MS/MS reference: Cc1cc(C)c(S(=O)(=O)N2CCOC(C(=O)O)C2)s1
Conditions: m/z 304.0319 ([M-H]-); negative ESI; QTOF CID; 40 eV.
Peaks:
+++ >30% at m/z 190.000 111.027 130.051 77.966 260.042 105.996.
++ 5-30% at m/z 216.014 91.982 64.970 63.962 174.989 124.008.
CCS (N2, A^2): 162.8
